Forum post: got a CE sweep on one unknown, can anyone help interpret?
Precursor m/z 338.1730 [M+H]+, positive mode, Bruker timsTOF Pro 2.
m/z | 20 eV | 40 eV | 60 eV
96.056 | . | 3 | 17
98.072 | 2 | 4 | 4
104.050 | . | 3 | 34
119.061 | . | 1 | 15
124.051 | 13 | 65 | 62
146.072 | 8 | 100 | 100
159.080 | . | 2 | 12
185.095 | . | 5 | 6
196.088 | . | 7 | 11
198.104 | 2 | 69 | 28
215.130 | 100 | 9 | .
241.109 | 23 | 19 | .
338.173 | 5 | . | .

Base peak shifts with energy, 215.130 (C12H15N4+) first, then 146.072 (C8H8N3+) at the top of the ramp.
- Empirical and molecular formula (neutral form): C17H19N7O
- SMILES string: Cn1ccc(NC(=O)N2CCCC2c2nc(-c3ccccc3)n[nH]2)n1
